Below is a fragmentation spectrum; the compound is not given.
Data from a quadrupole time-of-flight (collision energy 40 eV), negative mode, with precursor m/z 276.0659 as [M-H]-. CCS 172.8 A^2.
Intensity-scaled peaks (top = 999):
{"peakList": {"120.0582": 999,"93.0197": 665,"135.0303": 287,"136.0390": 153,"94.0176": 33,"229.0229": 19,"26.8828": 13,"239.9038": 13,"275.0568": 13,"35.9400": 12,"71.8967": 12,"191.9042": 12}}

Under [M-H]-, neutral M equals 276.0659 + 1.0073 = 277.0732 Da.
36 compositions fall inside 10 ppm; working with C12H12ClN5O (+0.5 ppm; RDBE 9).
Major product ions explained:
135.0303 C5H3N4O-, loss of C7H8ClN
93.0197 C3HN4-, loss of C9H10ClNO
Result: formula C12H12ClN5O, SMILES O=C(NC1(c2nnc[nH]2)CCC1)c1ccc(Cl)cn1
